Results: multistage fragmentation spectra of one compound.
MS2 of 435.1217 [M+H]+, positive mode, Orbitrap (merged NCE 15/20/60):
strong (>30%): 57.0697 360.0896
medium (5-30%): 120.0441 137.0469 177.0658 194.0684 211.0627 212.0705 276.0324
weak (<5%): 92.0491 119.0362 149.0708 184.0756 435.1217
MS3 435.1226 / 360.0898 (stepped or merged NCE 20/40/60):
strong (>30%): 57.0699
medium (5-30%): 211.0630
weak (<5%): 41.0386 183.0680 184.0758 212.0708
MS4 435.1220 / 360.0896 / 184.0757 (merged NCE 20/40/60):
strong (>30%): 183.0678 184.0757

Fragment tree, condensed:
C20H23N2O7S+, minus C2H5NO2 gives C18H18NO5S+
Formula: C20H22N2O7S
Smiles: c1ccc(NS(=O)(=O)c2ccc(OC(=O)C(C)(C)C)cc2)c(C(=O)NCC(=O)O)c1
Name: Sivelestat
